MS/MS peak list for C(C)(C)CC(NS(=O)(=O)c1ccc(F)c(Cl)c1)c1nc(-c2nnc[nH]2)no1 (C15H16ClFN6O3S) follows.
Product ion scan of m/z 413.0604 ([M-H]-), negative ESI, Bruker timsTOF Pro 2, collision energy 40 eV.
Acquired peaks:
BIG PEAKS (>30%): m/z 93.021 108.032 [C3H2N5-] 276.026 [C11H12ClFNO2S-]
MID-SIZE PEAKS (5-30%): m/z 192.953 [C6H3ClFO2S-]
SMALL PEAKS (<5%): m/z 128.991 [C6H3ClF-] 200.946 [C7HClFNOS-]
Ion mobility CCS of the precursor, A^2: 186.5
